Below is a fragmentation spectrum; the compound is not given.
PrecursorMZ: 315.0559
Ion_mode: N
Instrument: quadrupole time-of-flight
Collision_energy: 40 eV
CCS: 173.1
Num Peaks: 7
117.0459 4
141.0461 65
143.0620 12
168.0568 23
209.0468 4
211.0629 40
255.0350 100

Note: [M-H]- assumed; M = 315.0559 + 1.0073 = 316.0632 Da.
formula_candidates=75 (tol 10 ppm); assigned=C14H12N4O3S; error=+0.5 ppm; rdbe=11
Peak-by-peak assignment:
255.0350 C12H7N4OS-, loss of C2H4O2
211.0629 C11H7N4O-, loss of C3H4O2S
209.0468 C11H5N4O-, loss of C3H6O2S
Matched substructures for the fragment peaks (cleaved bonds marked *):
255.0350 *CSc1nc2c(cnn2-c2ccccc2)c(=O)[nH]1
211.0629 *c1nc2c(cnn2-c2ccccc2)c(=O)[nH]1
209.0468 *c1nc2c(cnn2-c2ccccc2)c(=O)[nH]1
Solution: methyl 2-({4-oxo-1-phenyl-1H,4H,5H-pyrazolo[3,4-d]pyrimidin-6-yl}sulfanyl)acetate (C14H12N4O3S), SMILES c1ccccc1-n1ncc2c(=O)[nH]c(SCC(=O)OC)nc21.
